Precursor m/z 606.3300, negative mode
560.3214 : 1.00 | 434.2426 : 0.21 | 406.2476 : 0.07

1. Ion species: [M+HCOO]-
2. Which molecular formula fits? C32H43N5O4
3. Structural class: Carboxylic acids and derivatives / Amino acids, peptides, and analogues
4. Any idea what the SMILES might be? c1ccccc1C(NC(=O)C1CCC2CCN(C(=O)CC(C)C)CC(NC(=O)C(C)NC)C(=O)N21)c1ccccc1
5. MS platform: Orbitrap ID-X
6. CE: 15% (normalized)
